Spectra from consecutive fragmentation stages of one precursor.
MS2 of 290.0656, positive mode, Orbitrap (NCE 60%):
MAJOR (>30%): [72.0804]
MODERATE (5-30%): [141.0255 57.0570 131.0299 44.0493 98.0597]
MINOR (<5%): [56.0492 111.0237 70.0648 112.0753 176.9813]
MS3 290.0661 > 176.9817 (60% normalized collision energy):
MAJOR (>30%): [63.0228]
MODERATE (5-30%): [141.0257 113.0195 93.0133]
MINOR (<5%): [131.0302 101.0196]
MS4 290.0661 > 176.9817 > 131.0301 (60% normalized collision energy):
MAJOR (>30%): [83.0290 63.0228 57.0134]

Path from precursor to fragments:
C12H14F2NO3S+ -(C6H11NO)-> C6H3F2O2S+
adduct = [M+H]+
formula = C12H13F2NO3S
smiles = CN(C(=O)CS(=O)(=O)c1cc(F)ccc1F)C1CC1
